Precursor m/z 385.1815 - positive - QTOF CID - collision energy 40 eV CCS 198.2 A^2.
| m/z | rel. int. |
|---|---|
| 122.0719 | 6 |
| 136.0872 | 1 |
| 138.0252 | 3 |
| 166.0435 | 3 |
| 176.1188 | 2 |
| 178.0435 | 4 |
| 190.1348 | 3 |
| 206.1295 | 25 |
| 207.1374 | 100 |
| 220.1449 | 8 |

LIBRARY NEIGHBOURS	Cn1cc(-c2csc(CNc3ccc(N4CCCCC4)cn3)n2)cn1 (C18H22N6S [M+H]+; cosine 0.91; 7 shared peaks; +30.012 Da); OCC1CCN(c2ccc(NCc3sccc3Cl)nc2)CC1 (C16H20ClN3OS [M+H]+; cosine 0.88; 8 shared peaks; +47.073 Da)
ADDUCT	[M+H]+
NEUTRAL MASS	384.1732
CANDIDATE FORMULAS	C16H25FN6O2S (-0.4 ppm), C19H24N6OS (+2.6 ppm), C18H34ClFOS2 (+4.8 ppm), C15H26F2N2O7 (+8.9 ppm); 87 CHNOPSFCl formulas within 10 ppm
FORMULA	C19H24N6OS
FRAGMENTS	220.1449 C12H18N3O+; 206.1295 C11H16N3O+; 178.0435 C8H8N3S+; 122.0719 C6H8N3+
SMILES	N(Cc1nc(-c2cnn(C)c2)cs1)c1ccc(N2CCC(CO)CC2)cn1
NAME	{1-[6-({[4-(1-methyl-1H-pyrazol-4-yl)-1,3-thiazol-2-yl]methyl}amino)pyridin-3-yl]piperidin-4-yl}methanol
